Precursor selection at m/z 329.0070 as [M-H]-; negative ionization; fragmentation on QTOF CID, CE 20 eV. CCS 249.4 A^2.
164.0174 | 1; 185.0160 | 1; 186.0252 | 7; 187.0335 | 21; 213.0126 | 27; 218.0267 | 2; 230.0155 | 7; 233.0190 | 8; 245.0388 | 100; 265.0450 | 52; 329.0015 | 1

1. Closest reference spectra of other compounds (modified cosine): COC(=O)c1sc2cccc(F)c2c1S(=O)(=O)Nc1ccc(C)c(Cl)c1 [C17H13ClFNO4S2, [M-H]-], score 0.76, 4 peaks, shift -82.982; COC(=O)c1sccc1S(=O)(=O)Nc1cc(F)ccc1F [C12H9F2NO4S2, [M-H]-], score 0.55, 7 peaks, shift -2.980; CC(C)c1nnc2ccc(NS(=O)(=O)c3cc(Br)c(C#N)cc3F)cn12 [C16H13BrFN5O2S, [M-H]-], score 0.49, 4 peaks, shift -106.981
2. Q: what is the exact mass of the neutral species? 330.0144
3. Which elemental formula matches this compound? C12H11FN2O4S2
4. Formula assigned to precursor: C12H10FN2O4S2-
5. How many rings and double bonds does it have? 8
6. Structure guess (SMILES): COC(=O)c1scc(C)c1S(=O)(=O)Nc1ncccc1F
7. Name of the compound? methyl 3-[(3-fluoropyridin-2-yl)sulfamoyl]-4-methylthiophene-2-carboxylate
